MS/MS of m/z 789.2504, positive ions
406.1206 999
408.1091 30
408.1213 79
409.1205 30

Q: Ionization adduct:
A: [2M+Na]+
Q: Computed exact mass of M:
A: 383.1304
Q: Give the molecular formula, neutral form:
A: C20H21N3O3S
Q: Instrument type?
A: Bruker timsTOF Pro 2
Q: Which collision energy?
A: 40 eV
Q: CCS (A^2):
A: 274.0
